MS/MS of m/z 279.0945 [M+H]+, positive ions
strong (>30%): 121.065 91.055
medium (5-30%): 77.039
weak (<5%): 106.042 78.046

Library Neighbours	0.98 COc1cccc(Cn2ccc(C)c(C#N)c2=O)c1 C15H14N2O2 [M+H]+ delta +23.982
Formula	C14H12F2N2O2
Precursor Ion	C14H13F2N2O2+
Fragments	121.065 C8H9O+; 91.055 C7H7+; 78.046 C6H6+; 77.039 C6H5+
Diagnostic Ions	91.055 = benzyl/tropylium; 77.039 = phenyl
Smiles	COc1cccc(CNC(=O)c2ncc(F)cc2F)c1
Instrument	Bruker timsTOF Pro 2
Collision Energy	40 eV
Ccs	158.6
